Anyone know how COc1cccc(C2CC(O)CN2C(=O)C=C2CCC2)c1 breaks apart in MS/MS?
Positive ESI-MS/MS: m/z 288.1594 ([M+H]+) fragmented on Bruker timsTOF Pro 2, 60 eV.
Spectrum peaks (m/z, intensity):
5 to 30%: 63.024	65.040	67.054	77.039	79.054	93.057	103.056	109.064	120.058	127.054	131.072	143.048	159.081. over 30%: 67.019	91.054	95.050	115.056	116.062	128.062	144.057.
CCS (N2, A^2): 251.3
